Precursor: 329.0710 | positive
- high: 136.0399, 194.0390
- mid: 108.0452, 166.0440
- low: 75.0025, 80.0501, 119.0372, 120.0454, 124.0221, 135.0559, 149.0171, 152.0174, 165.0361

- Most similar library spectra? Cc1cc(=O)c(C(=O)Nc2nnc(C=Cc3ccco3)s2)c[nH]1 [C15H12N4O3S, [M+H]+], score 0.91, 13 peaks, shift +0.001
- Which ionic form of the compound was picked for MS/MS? [M+H]+
- If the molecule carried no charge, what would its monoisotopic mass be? 328.0630
- Formulas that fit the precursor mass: C15H12N4O3S (+2.2 ppm), C13H14FN2O5P (+3.9 ppm), C14H14ClF5O (-4.9 ppm), C10H15F6O3P (-7.9 ppm), C12H13F5N2OS (-9.6 ppm); 93 CHNOPSFCl formulas within 10 ppm
- Neutral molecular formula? C15H12N4O3S
- Major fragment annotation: 194.0390 C8H8N3OS+; 166.0440 C7H8N3S+; 136.0399 C7H6NO2+; 108.0452 C6H6NO+; 80.0501 C5H6N+
- What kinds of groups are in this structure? amide; pyridine; furan
- Inferred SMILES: Cc1ccc(C(=O)Nc2nnc(C=Cc3ccco3)s2)c(=O)[nH]1
- MS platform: Bruker timsTOF Pro 2
- CE: 40 eV
- CCS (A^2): 176.2
